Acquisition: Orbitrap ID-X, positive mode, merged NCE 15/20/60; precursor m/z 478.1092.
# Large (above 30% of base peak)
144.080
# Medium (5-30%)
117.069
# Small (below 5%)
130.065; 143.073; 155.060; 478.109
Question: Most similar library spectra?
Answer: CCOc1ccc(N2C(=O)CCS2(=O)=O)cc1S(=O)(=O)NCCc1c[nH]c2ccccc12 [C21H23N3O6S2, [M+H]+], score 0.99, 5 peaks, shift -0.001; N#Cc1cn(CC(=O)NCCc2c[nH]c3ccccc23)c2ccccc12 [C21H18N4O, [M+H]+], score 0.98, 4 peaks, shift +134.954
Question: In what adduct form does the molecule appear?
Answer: [M+H]+
Question: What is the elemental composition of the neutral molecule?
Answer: C21H23N3O6S2
Question: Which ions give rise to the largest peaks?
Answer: 144.080 C10H10N+; 143.073 C10H9N+
Question: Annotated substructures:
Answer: lactam; methoxy; sulfonamide; benzene ring; indole
Question: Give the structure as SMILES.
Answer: COc1ccc(N2C(=O)C(C)CS2(=O)=O)cc1S(=O)(=O)NCCc1c[nH]c2ccccc12
